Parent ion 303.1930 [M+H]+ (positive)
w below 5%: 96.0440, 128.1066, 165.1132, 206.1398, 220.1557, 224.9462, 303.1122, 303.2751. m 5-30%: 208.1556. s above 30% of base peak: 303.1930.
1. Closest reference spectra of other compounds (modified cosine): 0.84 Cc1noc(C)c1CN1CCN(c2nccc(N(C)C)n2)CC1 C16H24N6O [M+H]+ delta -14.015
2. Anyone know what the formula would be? C15H22N6O
3. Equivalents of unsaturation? 8
4. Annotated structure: c1noc(C)c1CN1CCN(c2ccnc(NCC)n2)CC1
5. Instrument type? Orbitrap ID-X
6. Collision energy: NCE 20%
